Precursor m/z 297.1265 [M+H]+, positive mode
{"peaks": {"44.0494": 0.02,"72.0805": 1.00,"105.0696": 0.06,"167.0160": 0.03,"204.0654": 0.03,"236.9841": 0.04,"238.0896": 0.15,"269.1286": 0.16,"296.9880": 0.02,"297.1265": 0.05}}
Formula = C14H20N2O3S
Fragments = 238.0896 C12H16NO2S+; 167.0160 C8H7O2S+; 105.0696 C8H9+; 72.0805 C4H10N+
Rdbe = 6
Smiles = C=Cc1ccc(S(=O)(=O)N(CCC)CC(=O)NC)cc1
Instrument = Orbitrap ID-X
Collision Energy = NCE 15
